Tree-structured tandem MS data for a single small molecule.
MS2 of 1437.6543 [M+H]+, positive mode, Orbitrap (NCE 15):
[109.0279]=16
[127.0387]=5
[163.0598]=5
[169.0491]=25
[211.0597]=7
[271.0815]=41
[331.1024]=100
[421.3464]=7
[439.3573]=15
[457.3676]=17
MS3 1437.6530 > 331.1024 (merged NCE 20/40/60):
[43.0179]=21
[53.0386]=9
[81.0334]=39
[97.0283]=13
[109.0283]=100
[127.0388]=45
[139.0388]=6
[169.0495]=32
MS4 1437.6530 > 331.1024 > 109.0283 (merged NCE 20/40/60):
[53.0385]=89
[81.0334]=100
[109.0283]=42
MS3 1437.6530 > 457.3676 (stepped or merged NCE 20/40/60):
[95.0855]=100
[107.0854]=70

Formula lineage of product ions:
C67H105O33+ -(C53H86O24)-> C14H19O9+ -(C8H14O7)-> C6H5O2+
formula	C67H104O33
np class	Terpenoids; Triterpenoids
smiles	CC(=O)OCC1OC(OC2C(O)COC(OC3C(O)C(C)(C)CC4C5=CCC6C7(C)CCC(OC8OC(C(=O)O)C(O)C(O)C8OC8OC(CO)C(O)C(O)C8OC8OC(CO)C(O)C(O)C8O)C(C)(CO)C7CCC6(C)C5(C)CCC43C)C2O)C(OC(C)=O)C(OC(C)=O)C1OC(C)=O
name	soyasaponin Ab
